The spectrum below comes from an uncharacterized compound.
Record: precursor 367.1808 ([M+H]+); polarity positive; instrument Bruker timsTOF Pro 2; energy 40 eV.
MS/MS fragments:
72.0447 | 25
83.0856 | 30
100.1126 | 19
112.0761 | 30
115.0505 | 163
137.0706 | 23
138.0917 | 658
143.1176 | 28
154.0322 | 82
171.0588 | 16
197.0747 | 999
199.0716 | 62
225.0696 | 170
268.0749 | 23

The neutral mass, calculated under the [M+H]+ assumption, is 367.1808 - 1.0073 = 366.1735 Da.
Accurate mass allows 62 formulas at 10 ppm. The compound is C17H26N4O3S (+2.6 ppm, 7 rings plus double bonds).
MS2 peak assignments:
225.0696 C10H13N2O2S+, loss of C7H14N2O
197.0747 C9H13N2OS+, loss of C8H14N2O2
154.0322 C7H8NOS+, loss of C10H19N3O2
115.0505 C4H7N2O2+, loss of C13H20N2OS
83.0856 C6H11+, loss of C11H16N4O3S
Final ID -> CCCc1cc(O)nc(SC(C)C(=O)NC(=O)NC2CCCCC2)n1 | C17H26N4O3S
